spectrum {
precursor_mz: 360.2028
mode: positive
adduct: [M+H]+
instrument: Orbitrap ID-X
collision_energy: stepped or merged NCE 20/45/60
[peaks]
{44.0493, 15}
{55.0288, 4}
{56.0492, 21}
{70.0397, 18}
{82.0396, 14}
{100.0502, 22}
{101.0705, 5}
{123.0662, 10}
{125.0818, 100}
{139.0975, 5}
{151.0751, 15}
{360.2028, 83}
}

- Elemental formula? C18H25N5O3
- Structure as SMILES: COc1ccc(CC(C)CNC(=O)N2CCn3cnnc3C2)cc1OC
